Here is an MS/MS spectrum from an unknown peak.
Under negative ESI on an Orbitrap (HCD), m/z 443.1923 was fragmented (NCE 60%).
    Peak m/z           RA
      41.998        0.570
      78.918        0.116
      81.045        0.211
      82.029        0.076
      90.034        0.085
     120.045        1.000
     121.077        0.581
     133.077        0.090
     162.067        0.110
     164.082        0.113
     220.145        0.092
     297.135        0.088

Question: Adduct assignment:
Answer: [M+HCOO]-
Question: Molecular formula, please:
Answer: C21H26N4O4
Question: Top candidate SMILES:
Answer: Cn1cc(C2C(CNC(=O)c3cccc(C(=O)O)c3)CC(=O)N2C(C)(C)C)cn1
